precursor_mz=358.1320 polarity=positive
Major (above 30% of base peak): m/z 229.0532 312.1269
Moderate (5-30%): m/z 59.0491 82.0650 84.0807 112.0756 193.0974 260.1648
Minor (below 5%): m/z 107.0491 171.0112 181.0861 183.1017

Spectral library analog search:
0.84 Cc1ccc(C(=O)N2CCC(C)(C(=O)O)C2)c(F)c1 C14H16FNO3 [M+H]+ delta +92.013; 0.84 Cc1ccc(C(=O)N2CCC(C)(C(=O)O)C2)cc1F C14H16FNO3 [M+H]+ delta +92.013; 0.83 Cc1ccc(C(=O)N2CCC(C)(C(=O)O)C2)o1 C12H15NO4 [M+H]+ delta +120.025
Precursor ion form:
[M+H]+
Empirical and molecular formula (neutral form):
C16H23NO6S
Give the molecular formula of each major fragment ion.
312.1269 C15H22NO4S+, 229.0532 C10H13O4S+, 112.0756 C6H10NO+, 84.0807 C5H10N+, 82.0650 C5H8N+, 59.0491 C3H7O+
Enter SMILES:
COCCOc1ccc(S(=O)(=O)N2CCCC(C(=O)O)C2)cc1C
Instrument:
Orbitrap ID-X
Which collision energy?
NCE 30
